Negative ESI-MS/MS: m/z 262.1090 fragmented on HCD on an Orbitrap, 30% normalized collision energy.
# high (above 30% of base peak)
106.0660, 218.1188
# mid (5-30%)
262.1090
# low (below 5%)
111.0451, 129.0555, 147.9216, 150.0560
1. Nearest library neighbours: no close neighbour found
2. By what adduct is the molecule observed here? [M-H]-
3. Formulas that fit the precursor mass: C14H17NO4 (+2.0 ppm), C11H18FNO5 (-2.4 ppm), C7H14F5N5 (-2.5 ppm); 6 CHNOPSFCl formulas within 5 ppm
4. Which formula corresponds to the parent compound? C14H17NO4
5. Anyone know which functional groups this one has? carboxylic acid, amide, benzene ring
6. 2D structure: Cc1cc(NC(=O)C2CCOCC2)ccc1C(=O)O
